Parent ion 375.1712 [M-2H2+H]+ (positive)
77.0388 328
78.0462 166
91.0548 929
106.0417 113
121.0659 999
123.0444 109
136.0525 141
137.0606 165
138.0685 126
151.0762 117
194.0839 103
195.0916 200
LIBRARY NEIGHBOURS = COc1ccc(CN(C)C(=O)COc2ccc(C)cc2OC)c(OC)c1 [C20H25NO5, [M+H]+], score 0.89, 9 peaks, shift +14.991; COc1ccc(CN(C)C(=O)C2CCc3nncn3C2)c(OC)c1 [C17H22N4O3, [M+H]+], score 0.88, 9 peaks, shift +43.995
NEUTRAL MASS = 378.1943
FORMULA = C23H26N2O3
SMILES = COCOc1ccc(OC)cc1CN1CC=C(c2c[nH]c3ccccc23)CC1
INSTRUMENT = Bruker timsTOF Pro 2
COLLISION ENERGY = 60 eV
CCS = 195.5
